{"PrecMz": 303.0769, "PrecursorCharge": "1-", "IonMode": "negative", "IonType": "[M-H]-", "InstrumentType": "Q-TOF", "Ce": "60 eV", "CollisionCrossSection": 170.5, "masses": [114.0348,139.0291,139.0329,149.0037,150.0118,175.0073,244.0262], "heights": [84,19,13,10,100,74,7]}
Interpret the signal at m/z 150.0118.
C8H5ClN-
What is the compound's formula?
C13H13ClN6O
Index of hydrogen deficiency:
10
Annotated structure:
CC(NC(=O)c1cc2ccc(Cl)cc2[nH]1)c1nnnn1C
